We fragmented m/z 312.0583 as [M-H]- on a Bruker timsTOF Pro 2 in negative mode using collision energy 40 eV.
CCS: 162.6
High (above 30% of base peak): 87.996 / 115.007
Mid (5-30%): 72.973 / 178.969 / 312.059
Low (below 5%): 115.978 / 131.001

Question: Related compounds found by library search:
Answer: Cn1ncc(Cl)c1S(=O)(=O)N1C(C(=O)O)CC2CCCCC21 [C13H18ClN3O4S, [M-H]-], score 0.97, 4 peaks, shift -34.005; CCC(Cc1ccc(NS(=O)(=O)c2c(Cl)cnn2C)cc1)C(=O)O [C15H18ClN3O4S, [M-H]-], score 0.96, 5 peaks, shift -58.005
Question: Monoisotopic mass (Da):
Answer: 313.0652
Question: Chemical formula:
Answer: C13H16ClN3O2S
Question: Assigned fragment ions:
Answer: 178.969 C4H4ClN2O2S-; 115.007 C4H4ClN2-
Question: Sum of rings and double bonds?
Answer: 7
Question: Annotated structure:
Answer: CCc1cccc(C)c1NS(=O)(=O)c1c(Cl)cnn1C
